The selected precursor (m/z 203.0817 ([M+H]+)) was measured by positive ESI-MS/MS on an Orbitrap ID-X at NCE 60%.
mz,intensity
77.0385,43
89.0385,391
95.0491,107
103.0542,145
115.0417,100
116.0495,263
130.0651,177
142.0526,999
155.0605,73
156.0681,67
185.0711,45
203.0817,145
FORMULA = C11H10N2O2
SMILES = c1ccccc1-n1nc(C(=O)O)cc1C
NAME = 5-methyl-1-phenyl-1H-pyrazole-3-carboxylic acid
